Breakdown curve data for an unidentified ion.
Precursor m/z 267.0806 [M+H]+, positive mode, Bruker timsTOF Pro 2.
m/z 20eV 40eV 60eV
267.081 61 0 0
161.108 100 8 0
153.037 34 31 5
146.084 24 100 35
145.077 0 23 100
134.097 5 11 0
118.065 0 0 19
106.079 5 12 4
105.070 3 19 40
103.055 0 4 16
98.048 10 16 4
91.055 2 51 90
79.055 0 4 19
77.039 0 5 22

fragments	153.037 C8H9OS+; 106.079 C8H10+; 105.070 C8H9+; 103.055 C8H7+; 98.048 C4H6N2O+; 91.055 C7H7+; 77.039 C6H5+
formula	C12H14N2O3S
smiles	Cc1nc(CS(=O)(=O)c2ccc(C)c(C)c2)no1
name	3-[(3,4-dimethylbenzenesulfonyl)methyl]-5-methyl-1,2,4-oxadiazole
